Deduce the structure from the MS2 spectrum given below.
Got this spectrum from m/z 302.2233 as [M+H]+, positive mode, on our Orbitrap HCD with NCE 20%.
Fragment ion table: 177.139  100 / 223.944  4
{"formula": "C18H27N3O", "smiles": "Cc1cccc(N2CCN(C(=O)NC3CCCCC3)CC2)c1"}
